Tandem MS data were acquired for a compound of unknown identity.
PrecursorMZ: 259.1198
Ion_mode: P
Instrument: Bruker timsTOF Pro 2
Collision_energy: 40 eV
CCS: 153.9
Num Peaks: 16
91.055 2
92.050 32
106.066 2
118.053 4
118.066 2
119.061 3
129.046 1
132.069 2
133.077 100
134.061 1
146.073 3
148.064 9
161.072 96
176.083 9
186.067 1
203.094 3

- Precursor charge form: [M+H]+
- Suggest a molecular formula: C13H14N4O2
- Any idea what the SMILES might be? CCc1nc(Cn2c(=O)n(C)c3ccccc32)no1
